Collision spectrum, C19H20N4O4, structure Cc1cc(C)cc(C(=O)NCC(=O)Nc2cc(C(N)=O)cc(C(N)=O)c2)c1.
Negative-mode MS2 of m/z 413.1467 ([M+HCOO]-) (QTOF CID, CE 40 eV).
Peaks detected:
above 30% of base peak	178.063 [C8H8N3O2-]
5-30%	135.056 [C7H7N2O-], 144.079, 144.081 [C10H10N-], 188.073 [C11H10NO2-], 188.077
below 5%	367.135
Ion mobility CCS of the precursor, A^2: 203.4
